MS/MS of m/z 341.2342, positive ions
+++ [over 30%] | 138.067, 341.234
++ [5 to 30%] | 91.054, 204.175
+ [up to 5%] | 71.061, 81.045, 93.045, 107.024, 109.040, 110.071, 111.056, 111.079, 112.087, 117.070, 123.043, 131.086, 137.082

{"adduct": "[M+H]+", "neutral_mass": "340.2263", "formula": "C20H28N4O", "fragments": "204.175 C14H22N+, 138.067 C6H8N3O+, 131.086 C10H11+, 117.070 C9H9+, 91.054 C7H7+", "smiles": "Cc1nn(C)c(N)c1C(=O)N1CCCCC1CCCc1ccccc1", "name": "1,3-dimethyl-4-[2-(3-phenylpropyl)piperidine-1-carbonyl]-1H-pyrazol-5-amine", "instrument": "Bruker timsTOF Pro 2", "collision_energy": "20/40/60 eV combined", "ccs": "181.1"}
